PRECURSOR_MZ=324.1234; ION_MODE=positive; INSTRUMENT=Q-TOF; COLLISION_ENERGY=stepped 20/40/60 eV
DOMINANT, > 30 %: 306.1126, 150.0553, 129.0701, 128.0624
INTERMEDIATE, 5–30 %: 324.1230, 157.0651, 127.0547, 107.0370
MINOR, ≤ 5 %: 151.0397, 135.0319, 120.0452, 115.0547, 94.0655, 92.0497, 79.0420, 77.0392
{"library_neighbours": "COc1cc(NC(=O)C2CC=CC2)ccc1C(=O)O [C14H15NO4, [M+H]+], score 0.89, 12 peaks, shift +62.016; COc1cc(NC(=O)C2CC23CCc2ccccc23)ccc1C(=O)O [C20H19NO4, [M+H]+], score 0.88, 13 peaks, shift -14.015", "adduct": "[M+H]+", "candidate_formulas": "C19H17NO4 (+1.1 ppm), C12H23ClN3O3P (-1.3 ppm), C11H22Cl2F3N3 (+5.7 ppm), C9H15F6N5O (-6.1 ppm), C12H22NO7P (+8.5 ppm); 52 CHNOPSFCl formulas within 10 ppm", "formula": "C19H17NO4", "groups": "carboxylic acid, amide, methoxy, benzene ring", "smiles": "COc1cc(NC(=O)C2C3Cc4ccccc4C32)ccc1C(=O)O", "name": "4-{1H,1aH,6H,6aH-cyclopropa[a]indene-1-amido}-2-methoxybenzoic acid"}
